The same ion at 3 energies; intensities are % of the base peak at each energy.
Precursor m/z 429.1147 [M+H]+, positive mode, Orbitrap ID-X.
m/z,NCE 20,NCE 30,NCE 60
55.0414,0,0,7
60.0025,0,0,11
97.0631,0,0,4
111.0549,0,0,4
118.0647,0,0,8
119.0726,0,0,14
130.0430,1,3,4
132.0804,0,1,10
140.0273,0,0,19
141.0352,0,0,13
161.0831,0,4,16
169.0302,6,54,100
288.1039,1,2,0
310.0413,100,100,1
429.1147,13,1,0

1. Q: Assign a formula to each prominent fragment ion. 310.0413 C13H13ClN3O2S+, 141.0352 C5H7N3S+, 140.0273 C5H6N3S+, 119.0726 C8H9N+
2. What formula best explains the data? C21H21ClN4O2S
3. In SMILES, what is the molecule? Cc1cc(OCc2nnc(SCC(=O)N3CCc4ccccc43)n2C)ccc1Cl
